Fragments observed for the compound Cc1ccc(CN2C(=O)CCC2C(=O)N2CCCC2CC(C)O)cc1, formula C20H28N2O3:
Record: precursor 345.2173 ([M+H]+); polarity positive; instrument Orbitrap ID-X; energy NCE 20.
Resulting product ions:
big peaks: 105.0698 [C8H9+] | mid-size peaks: 188.1071 [C12H14NO+] 223.1444 [C12H19N2O2+] 241.1550 [C12H21N2O3+] 327.2070 [C20H27N2O2+] 345.2175 [C20H29N2O3+] | small peaks: 130.1226 [C7H16NO+] 253.1549 [C13H21N2O3+]
